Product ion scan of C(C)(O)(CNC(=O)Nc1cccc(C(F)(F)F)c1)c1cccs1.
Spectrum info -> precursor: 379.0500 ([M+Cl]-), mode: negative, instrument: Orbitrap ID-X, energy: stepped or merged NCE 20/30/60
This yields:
182.0274 (999), 343.0726 (448), 160.0372 (332), 41.9980 (177), 98.0242 (113), 379.0502 (70), 70.0292 (46), 82.9956 (39)
